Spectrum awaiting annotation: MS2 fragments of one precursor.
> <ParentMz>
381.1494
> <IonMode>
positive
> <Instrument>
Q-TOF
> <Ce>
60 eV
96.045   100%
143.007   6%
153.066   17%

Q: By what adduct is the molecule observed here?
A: [M+H]+
Q: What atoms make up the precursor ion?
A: C18H23ClFN4O2+
Q: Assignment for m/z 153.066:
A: C7H9N2O2+
Q: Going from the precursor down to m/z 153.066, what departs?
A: C11H14ClFN2
Q: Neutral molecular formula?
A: C18H22ClFN4O2
Q: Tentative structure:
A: Cn1cc(CN(Cc2ccc(F)cc2Cl)C2CCNC2)c(=O)n(C)c1=O
